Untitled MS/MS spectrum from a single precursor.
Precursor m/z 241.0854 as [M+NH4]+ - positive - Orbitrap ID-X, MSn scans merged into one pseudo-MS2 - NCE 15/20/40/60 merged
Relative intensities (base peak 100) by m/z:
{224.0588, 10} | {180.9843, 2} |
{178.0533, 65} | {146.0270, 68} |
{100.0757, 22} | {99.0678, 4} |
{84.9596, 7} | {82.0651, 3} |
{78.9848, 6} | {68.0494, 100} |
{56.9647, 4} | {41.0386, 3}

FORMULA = C7H13NO5S
SMILES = COC1CC(C(=O)O)N(S(C)(=O)=O)C1
